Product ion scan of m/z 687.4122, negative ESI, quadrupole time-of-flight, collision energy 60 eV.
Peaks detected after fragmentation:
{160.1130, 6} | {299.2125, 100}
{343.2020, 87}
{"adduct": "[2M-H]-", "formula": "C20H28N2O3", "smiles": "O=C(O)CC1CCCN(C(=O)c2cccc(CN3CCCC3)c2)CC1"}
